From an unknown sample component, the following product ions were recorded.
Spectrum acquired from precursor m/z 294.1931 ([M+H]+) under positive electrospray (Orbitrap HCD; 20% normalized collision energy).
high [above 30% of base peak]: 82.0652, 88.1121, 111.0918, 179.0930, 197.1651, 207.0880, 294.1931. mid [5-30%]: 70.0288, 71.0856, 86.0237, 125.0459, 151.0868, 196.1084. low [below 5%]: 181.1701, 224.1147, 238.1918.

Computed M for [M+H]+: 294.1931 - 1.0073 = 293.1858
Against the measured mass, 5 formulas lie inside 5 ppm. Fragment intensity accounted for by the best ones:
C11H24FN5O3 -1.7 ppm, 65%
C14H23N5O2 +2.2 ppm, 100%
C12H28N3O3P -3.4 ppm, 65%
C14H31NOS2 +3.8 ppm, 22%
C14H23N5O2 accounts for the largest share of fragment intensity and is selected (+2.2 ppm, RDBE 6).
Main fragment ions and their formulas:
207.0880 C9H11N4O2+, loss of C5H13N
197.1651 C11H21N2O+, loss of C3H3N3O
179.0930 C8H11N4O+, loss of C6H13NO
111.0918 C6H11N2+, loss of C8H13N3O2
82.0652 C5H8N+, loss of C9H16N4O2
Taken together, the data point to CC(C)C(C)NC(=O)C1CCN(C(=O)c2cn[nH]n2)CC1 (C14H23N5O2).
The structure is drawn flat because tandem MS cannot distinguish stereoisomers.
